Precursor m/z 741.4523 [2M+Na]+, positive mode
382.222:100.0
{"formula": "C19H29N5O2", "fragments": "382.222 C19H29N5NaO2+", "instrument": "Bruker timsTOF Pro 2", "collision_energy": "40 eV", "ccs": "272.6"}
